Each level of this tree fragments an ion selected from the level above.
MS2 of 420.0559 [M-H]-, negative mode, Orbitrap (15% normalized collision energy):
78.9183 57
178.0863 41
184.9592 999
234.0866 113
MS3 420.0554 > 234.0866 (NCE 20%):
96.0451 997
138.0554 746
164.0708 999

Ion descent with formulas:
C18H19BrN3O4- -(C7H7BrO)-> C11H12N3O3-
Question: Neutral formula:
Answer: C18H20BrN3O4
Question: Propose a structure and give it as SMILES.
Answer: CC(CC(=O)NCc1ccco1)=NNC(=O)COc1ccc(C)cc1Br
